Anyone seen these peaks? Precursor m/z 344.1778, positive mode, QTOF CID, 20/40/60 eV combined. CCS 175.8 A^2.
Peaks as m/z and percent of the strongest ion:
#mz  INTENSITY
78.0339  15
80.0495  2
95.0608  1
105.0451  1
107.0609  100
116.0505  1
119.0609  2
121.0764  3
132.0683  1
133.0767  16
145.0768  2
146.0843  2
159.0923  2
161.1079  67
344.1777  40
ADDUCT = [M+H]+
FORMULA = C19H22FN3O2
SMILES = CN(C(=O)COc1ccccc1F)C1CCN(c2ccccn2)CC1
